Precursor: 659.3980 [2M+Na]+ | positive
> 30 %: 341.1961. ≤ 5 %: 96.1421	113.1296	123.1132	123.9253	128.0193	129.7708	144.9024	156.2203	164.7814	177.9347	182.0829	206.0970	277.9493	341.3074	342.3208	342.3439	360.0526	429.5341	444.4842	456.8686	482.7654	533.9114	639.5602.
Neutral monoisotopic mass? 318.2056. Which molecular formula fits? C17H26N4O2. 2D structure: Cc1nn(Cc2ncc(C(C)C)o2)c(C)c1C1COCCN1C. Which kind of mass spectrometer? Bruker timsTOF Pro 2. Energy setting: 60 eV. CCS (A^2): 265.1.
